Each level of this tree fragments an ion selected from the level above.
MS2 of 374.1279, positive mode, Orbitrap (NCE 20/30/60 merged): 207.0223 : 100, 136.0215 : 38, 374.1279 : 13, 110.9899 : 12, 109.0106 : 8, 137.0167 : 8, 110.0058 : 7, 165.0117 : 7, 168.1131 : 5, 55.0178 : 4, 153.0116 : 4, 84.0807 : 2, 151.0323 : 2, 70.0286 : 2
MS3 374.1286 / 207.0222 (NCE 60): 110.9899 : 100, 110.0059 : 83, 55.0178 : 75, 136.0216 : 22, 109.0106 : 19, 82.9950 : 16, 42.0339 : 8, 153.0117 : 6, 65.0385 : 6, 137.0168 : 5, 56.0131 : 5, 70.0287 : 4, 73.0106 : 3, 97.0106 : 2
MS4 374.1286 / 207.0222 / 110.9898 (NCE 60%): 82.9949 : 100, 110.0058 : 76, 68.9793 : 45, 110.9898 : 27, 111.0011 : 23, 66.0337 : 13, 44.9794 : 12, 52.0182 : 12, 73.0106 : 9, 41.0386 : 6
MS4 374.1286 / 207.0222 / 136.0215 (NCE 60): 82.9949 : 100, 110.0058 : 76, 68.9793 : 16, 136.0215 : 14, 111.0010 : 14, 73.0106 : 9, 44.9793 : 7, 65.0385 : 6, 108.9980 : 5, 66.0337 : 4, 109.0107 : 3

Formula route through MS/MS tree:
C17H20N5O3S+, minus C8H13N3O gives C9H7N2O2S+
How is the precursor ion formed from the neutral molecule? [M+H]+
Molecular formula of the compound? C17H19N5O3S
SMILES: Cc1noc(C2CCN(C(=O)CCc3nnc(-c4ccsc4)o3)CC2)n1
